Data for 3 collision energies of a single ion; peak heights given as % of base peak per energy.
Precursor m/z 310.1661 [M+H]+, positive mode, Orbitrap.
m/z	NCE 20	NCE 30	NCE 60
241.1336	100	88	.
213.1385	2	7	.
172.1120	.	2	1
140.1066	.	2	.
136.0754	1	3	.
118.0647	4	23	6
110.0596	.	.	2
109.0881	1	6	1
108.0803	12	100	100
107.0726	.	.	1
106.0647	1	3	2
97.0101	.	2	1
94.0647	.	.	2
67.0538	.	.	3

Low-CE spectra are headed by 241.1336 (C15H17N2O+); high-CE spectra are headed by 108.0803 (C7H10N+).
Q: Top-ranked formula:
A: C17H19N5O
Q: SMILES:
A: Cc1ccc(C)n1CC(=O)Nc1ccc(Cn2cncn2)cc1
